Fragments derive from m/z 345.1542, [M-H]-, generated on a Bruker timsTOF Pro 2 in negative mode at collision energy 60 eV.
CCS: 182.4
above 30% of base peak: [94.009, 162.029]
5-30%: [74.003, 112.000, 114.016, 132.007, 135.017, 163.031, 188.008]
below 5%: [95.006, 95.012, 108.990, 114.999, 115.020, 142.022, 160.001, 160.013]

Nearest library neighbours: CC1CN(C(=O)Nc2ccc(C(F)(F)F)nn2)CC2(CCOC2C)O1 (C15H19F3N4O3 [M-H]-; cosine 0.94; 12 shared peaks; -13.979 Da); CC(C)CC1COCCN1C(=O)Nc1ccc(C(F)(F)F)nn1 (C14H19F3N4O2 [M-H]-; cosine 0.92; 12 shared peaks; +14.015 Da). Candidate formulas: C15H21F3N4O2 (-0.5 ppm), C10H27N4O7P (-0.7 ppm), C11H27ClN4O6 (-1.3 ppm), C14H25F3O6 (+3.3 ppm); 56 CHNOPSFCl formulas within 10 ppm. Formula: C15H21F3N4O2. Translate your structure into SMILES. OC(C)CN(C(=O)Nc1ccc(C(F)(F)F)nn1)C1CCCCC1.
